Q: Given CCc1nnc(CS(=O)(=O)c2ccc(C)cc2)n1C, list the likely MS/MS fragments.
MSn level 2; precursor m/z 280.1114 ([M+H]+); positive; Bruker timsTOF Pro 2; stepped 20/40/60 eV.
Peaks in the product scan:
124.088/1000[C6H10N3+] 125.095/515 140.082/86 142.098/29 280.112/504[C13H18N3O2S+]
CCS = 162.8
